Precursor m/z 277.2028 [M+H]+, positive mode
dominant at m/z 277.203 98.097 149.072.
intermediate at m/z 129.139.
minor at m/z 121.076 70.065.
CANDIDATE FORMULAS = C15H24N4O (+1.9 ppm), C12H25FN4O2 (-2.3 ppm), C15H32S2 (+3.6 ppm), C14H29ClN2O (-4.8 ppm), C8H21FN10 (+7.4 ppm); 7 CHNOPSFCl formulas within 10 ppm
FORMULA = C15H24N4O
SMILES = CN1CCC(N(C)C(=O)C2CC2c2cnn(C)c2)CC1
INSTRUMENT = Bruker timsTOF Pro 2
COLLISION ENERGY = 20 eV
CCS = 172.7
